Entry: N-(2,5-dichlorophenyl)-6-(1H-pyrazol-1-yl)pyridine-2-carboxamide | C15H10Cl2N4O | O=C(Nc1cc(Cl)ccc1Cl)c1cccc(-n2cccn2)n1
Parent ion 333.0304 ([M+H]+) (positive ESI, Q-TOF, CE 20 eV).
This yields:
# ProductMz | Relative | label
172.0510 | 100 | C9H6N3O+
144.0561 | 97 | C8H6N3+
333.0309 | 35 | C15H11Cl2N4O+
162.0667 | 8 | 
315.0208 | 7 | C15H9Cl2N4+
190.0617 | 6 | 
CCS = 175.1
